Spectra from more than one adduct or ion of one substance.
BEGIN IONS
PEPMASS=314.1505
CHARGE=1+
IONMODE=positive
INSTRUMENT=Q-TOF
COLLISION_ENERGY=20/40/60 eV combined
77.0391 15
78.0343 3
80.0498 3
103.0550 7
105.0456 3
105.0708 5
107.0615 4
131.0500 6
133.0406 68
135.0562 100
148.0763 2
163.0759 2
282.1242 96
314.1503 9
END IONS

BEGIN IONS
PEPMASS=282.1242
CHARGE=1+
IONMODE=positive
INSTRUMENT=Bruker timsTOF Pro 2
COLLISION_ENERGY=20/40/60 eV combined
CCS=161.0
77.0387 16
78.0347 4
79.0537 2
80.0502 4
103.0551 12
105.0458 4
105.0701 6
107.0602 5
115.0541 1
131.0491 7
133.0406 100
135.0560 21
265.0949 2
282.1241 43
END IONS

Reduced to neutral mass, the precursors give 313.1432 from 314.1505 as [M+H]+; 313.1431 from 282.1242 as [M+H-CH3OH]+.
Molecular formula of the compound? C17H19N3O3
Major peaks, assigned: from the [M+H-CH3OH]+ precursor, 135.0560 C7H7N2O+; 133.0406 C7H5N2O+; 131.0491 C9H7O+; 103.0551 C8H7+; 77.0387 C6H5+
Report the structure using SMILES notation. COC(=O)c1cccc(CCNC(=O)c2n[nH]c3c2CCC3)c1
